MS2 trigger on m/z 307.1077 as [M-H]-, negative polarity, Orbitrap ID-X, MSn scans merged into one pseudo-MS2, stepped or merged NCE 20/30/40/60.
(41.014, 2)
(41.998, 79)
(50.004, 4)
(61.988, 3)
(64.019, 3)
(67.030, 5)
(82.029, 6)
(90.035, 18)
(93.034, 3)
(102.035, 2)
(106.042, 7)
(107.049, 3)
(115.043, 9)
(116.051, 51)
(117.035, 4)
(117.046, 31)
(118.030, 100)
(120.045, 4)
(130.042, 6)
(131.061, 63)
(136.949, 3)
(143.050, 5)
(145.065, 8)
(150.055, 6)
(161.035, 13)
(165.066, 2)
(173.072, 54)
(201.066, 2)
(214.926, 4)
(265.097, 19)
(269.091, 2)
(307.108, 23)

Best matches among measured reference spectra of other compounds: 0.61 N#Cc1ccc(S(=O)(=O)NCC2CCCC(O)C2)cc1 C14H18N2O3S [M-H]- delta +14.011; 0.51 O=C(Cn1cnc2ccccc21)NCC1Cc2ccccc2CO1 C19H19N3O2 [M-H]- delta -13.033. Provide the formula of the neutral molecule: C18H16N2O3. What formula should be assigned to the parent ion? C18H15N2O3-. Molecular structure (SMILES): C#CCOc1ccccc1C=NNC(=O)C(O)c1ccccc1. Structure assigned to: 2-hydroxy-2-phenyl-N'-[2-(2-propynyloxy)benzylidene]acetohydrazide.
